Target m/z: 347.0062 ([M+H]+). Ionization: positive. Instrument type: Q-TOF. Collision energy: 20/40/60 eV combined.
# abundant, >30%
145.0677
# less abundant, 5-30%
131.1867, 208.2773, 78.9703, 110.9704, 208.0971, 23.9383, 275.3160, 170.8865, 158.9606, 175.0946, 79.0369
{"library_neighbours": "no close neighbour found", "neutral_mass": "345.9987", "formula": "C12H15BrN2O3S", "rdbe": "6", "groups": "amide; sulfonamide; benzene ring; aryl bromide", "smiles": "C=CCNC(=O)CNS(=O)(=O)c1ccc(Br)cc1C"}
